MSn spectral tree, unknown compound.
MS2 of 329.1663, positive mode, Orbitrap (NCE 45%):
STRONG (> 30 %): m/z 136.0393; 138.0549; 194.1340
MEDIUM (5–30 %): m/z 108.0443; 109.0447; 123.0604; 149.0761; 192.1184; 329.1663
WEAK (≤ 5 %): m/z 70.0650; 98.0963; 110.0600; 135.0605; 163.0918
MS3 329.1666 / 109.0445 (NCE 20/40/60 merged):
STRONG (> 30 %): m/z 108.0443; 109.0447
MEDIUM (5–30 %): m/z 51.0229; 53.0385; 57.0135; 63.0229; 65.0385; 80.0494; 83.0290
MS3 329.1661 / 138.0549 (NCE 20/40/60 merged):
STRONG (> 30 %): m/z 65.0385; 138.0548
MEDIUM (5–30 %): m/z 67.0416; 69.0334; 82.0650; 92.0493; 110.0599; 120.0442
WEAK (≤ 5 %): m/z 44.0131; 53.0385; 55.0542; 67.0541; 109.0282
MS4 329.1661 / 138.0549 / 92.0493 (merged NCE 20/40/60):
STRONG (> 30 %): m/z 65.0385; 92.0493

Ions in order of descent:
C19H22FN2O2+, minus C12H16N2O2 gives C7H6F+
C19H22FN2O2+, minus C12H14FN gives C7H8NO2+, minus CH2O2 gives C6H6N+
Q: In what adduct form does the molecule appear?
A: [M+H]+
Q: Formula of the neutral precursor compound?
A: C19H21FN2O2
Q: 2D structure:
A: C(=O)(c1c[nH]c(=O)cc1C)N1CCCC(c2ccc(F)cc2)CC1
